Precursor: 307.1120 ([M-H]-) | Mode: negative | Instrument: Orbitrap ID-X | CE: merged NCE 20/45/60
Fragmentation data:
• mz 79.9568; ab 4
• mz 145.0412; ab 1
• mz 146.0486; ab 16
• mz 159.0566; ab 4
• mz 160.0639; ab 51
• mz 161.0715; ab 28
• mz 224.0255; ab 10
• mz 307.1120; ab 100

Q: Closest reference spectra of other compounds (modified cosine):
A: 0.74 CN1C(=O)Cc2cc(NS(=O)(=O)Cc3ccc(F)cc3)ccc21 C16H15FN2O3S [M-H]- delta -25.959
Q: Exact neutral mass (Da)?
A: 308.1195
Q: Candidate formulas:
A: C15H20N2O3S (-0.6 ppm), C9H19F3N2O6 (-0.8 ppm), C10H21ClN6OS (+2.2 ppm), C12H18F2N2O5 (+2.9 ppm); 20 CHNOPSFCl formulas within 5 ppm
Q: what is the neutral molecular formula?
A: C15H20N2O3S
Q: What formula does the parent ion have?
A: C15H19N2O3S-
Q: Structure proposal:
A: CN1C(=O)Cc2cc(NS(=O)(=O)C3CCCCC3)ccc21
